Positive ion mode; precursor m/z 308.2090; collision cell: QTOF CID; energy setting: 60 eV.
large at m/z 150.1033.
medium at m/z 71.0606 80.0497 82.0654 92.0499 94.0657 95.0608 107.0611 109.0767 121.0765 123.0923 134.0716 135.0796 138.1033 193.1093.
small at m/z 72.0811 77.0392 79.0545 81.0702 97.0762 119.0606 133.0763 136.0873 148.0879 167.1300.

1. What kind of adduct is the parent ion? [M+H]+
2. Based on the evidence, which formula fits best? C15H25N5O2
3. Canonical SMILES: Cc1cc(CNC(=O)NCCC2(O)CCC2)nc(N(C)C)n1
